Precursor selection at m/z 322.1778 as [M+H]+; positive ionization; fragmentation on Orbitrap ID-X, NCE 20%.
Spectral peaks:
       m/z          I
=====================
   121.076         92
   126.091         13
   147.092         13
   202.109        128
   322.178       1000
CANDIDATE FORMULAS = C15H28ClNO4 (-0.5 ppm), C17H19N7 (+1.0 ppm), C9H23N9O2S (+3.1 ppm), C16H23F4NO (-3.3 ppm), C16H29ClFNS (+3.7 ppm); 12 CHNOPSFCl formulas within 5 ppm
FORMULA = C17H19N7
GROUPS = pyridine, piperazine, pyrazole, pyrimidine
SMILES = Cc1cnn(-c2cc(N3CCN(c4ccccn4)CC3)ncn2)c1
